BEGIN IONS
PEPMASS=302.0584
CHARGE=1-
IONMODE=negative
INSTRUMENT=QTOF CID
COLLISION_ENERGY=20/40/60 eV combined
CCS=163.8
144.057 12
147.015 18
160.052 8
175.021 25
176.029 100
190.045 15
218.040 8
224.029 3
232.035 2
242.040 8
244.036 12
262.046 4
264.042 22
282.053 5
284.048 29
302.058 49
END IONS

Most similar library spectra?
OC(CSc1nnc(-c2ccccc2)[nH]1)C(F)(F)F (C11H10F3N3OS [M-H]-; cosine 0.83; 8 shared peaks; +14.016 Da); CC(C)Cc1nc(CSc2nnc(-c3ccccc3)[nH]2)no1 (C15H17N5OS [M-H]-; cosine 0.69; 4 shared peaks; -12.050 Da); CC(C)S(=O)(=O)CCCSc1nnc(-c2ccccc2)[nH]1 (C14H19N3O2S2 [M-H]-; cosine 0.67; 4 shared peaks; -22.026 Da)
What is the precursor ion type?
[M-H]-
What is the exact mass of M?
303.0653
Formula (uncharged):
C12H12F3N3OS
Structure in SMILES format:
C(O)(CSc1nnc(-c2ccccc2)[nH]1)CC(F)(F)F
